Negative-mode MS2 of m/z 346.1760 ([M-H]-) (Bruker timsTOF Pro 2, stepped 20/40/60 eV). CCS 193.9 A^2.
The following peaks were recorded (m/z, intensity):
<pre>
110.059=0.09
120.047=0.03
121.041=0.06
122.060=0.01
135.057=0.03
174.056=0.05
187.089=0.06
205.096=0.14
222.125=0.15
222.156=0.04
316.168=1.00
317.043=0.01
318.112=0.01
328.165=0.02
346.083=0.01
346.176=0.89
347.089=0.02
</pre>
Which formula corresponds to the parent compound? C18H25N3O4. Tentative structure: O=C(CC1=CCOCC1)NCC1CC(c2nc(C3CC3)no2)CC1O.
